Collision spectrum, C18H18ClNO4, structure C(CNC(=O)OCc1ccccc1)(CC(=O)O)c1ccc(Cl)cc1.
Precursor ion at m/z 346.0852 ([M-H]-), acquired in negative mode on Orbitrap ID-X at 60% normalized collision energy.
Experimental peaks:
Dominant, over 30%: 41.9980
Intermediate, 5 to 30%: 151.0310 153.0102
Minor, up to 5%: 41.0027 44.9976 82.0291
